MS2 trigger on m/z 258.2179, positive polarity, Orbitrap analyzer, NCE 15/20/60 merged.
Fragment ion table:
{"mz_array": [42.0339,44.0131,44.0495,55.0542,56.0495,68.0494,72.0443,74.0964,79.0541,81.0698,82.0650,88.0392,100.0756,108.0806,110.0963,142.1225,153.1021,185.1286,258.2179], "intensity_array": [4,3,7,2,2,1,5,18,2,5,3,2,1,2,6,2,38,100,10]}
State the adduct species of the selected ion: [M+H]+. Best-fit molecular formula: C13H27N3O2. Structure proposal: CCN(CC)C(=O)NCC1(COC)CCNCC1.
